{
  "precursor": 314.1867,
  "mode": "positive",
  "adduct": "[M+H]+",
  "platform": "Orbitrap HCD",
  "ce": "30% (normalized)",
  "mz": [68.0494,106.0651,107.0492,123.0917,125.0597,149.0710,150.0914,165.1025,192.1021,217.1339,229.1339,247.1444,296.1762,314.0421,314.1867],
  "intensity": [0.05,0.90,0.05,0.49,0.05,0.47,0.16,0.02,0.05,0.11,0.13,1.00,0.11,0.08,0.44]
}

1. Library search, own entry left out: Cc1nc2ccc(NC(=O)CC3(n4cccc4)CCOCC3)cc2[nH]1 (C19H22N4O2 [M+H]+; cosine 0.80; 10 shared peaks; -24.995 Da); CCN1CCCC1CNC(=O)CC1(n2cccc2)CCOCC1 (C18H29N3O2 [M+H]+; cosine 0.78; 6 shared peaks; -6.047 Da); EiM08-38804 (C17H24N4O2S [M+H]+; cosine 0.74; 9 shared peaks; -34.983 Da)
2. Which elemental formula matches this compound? C18H23N3O2
3. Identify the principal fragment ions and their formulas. 247.1444 C14H19N2O2+; 150.0914 C9H12NO+; 149.0710 C8H9N2O+; 123.0917 C7H11N2+; 106.0651 C7H8N+
4. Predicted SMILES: O=C(CC1(n2cccc2)CCOCC1)NCCc1ccccn1
5. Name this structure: EiM08-39196
